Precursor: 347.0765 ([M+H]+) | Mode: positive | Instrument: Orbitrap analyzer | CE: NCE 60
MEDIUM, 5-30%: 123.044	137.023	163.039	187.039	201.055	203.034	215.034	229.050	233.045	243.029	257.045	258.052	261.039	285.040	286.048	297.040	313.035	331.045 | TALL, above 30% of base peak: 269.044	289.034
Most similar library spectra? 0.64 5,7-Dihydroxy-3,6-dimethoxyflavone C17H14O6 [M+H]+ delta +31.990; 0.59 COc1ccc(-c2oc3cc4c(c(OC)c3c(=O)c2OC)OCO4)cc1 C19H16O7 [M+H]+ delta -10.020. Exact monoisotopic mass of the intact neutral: 346.0689. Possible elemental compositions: C17H14O8 (+1.0 ppm), C19H11FN4S (+1.1 ppm), C14H15FO9 (-2.3 ppm); 59 CHNOPSFCl formulas within 5 ppm. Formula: C17H14O8. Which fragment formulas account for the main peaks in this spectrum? 331.045 C16H11O8+; 289.034 C14H9O7+; 286.048 C15H10O6+; 285.040 C15H9O6+; 269.044 C15H9O5+; 258.052 C14H10O5+; 203.034 C11H7O4+; 163.039 C9H7O3+. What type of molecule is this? Phenylpropanoids and polyketides > Flavonoids > O-methylated flavonoids. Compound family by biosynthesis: Shikimates and Phenylpropanoids > Flavonoids > Flavonols. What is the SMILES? Oc1c(OC)c(O)cc2oc(-c3ccc(O)c(O)c3)c(OC)c(=O)c12. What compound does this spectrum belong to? Axillarin. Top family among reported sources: Asteraceae.
